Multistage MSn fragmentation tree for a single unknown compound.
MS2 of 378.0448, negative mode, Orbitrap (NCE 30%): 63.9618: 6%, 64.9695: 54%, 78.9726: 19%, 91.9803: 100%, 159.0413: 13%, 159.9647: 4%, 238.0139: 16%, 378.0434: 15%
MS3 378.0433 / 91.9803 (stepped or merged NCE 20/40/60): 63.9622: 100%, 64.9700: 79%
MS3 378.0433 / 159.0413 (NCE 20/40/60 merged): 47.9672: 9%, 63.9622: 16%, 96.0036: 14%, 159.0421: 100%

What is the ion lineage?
C15H15F3NO3S2-, minus C14H13F3OS gives CH2NO2S-
Ion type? [M-H]-
Chemical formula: C15H16F3NO3S2
Proposed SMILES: COC(CNS(=O)(=O)Cc1ccc(C(F)(F)F)cc1)c1ccsc1
